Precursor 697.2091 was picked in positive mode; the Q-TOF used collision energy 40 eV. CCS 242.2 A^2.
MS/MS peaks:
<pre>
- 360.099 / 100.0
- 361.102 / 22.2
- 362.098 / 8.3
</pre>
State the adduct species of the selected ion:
[2M+Na]+
Exact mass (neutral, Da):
337.1096
Deduce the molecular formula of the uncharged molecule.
C15H19N3O4S
